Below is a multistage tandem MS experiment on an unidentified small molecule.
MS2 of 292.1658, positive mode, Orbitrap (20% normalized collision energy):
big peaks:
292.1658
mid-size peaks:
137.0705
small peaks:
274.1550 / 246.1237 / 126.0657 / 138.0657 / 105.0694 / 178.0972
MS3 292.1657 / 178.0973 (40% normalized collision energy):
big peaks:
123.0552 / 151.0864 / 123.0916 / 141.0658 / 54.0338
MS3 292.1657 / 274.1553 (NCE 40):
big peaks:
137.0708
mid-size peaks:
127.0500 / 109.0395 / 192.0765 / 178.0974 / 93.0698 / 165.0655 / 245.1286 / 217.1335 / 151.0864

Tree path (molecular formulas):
C15H22N3O3+, minus C6H10O2 gives C9H12N3O+
C15H22N3O3+, minus H2O gives C15H20N3O2+
{"adduct": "[M+H]+", "formula": "C15H21N3O3", "smiles": "CCn1nc(C)cc1C(=O)N1CCC2(CC1)CC2C(=O)O"}
